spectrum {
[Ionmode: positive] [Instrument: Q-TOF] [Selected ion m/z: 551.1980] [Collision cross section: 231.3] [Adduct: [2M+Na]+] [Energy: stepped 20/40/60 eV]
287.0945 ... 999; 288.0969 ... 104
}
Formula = C12H16N4OS
